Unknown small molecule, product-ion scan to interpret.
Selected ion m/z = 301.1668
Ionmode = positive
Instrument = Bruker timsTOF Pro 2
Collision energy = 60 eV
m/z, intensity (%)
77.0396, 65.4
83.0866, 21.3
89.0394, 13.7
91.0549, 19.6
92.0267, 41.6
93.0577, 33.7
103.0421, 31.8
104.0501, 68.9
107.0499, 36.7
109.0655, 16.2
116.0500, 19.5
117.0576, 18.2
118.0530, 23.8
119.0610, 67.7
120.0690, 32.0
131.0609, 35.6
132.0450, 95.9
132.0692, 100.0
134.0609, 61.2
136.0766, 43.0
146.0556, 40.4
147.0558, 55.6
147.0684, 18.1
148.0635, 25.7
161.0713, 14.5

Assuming [M+H]+, what neutral mass results? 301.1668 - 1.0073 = 300.1595 Da.
10 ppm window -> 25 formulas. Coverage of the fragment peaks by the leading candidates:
C9H20N10S +0.7 ppm, 85%
C16H20N4O2 +3.0 ppm, 96%
C11H21ClN8 +5.8 ppm, 89%
C9H17FN10O +8.1 ppm, 96%
Tie-break: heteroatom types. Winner C16H20N4O2 (+3.0 ppm, RDBE 9); runner-up C9H17FN10O needs more element kinds.
Breaking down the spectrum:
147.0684 C7H7N4+, loss of C9H14O2
109.0655 C7H9O+, loss of C9H12N4O
107.0499 C7H7O+, loss of C9H14N4O
93.0577 C6H7N+, loss of C10H14N3O2
91.0549 C7H7+, loss of C9H14N4O2
83.0866 C6H11+, loss of C10H10N4O2
77.0396 C6H5+, loss of C10H16N4O2; phenyl
Output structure C=C(C)CC(C)C(=O)Nc1cn(-c2cccc(OC)c2)nn1, formula C16H20N4O2.
The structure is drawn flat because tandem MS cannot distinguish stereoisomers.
